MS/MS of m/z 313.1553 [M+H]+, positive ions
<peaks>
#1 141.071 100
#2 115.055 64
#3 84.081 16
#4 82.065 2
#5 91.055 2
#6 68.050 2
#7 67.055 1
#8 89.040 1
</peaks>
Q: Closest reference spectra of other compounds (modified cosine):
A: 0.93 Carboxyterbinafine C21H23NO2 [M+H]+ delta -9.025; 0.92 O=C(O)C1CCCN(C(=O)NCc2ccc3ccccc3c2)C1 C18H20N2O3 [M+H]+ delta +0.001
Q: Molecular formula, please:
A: C18H20N2O3
Q: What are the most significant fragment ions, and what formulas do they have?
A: 141.071 C11H9+, 84.081 C5H10N+
Q: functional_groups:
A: carboxylic acid, urea, benzene ring, pyrrolidine
Q: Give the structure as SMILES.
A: CC1(C(=O)O)CCN(C(=O)NCc2ccc3ccccc3c2)C1
Q: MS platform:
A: Bruker timsTOF Pro 2
Q: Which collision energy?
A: 60 eV
Q: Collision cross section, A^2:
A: 176.7
